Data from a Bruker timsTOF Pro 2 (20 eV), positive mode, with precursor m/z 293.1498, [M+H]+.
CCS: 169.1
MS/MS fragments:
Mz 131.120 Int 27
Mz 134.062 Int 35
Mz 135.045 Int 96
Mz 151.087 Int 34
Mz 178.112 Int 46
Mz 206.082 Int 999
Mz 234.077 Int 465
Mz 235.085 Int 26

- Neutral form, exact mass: 292.1423
- Which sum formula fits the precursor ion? C15H21N2O4+
- Annotate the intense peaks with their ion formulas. 206.082 C11H12NO3+; 135.045 C8H7O2+; 134.062 C8H8NO+
- m/z 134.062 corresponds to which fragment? C8H8NO+
- Which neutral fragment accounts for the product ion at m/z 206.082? C4H9NO
- What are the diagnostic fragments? 135.045 = methylenedioxybenzyl or methoxybenzoyl
- Assigned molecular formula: C15H20N2O4
- Ring/double-bond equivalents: 7
- Detected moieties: amide, benzene ring
- SMILES: CCN(C)C(=O)C(C)NC(=O)Cc1ccc2c(c1)OCO2
